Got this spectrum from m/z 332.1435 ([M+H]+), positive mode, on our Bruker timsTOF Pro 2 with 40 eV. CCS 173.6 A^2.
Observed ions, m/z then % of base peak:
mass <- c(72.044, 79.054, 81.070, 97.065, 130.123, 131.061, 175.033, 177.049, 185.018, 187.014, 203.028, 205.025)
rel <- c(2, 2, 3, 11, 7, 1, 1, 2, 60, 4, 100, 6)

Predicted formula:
C17H21N3O2S
Present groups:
urea, benzene ring
Proposed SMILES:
C1COCC(CN(C)C(=O)Nc2csnc2-c2ccccc2)C1
